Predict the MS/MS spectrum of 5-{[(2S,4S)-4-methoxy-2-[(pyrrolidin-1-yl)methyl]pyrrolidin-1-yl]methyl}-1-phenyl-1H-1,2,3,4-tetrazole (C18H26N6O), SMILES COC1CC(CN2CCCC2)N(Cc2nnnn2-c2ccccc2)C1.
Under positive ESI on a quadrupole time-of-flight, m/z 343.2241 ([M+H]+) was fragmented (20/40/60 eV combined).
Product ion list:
82.0658  0.13
84.0815  0.23
94.0655  0.05
96.0811  0.12
98.0968  0.11
114.0917  0.14
126.0916  0.04
128.1073  1.00
131.0606  0.09
197.1654  0.13
244.1449  0.06
272.1508  0.02
343.2245  0.41
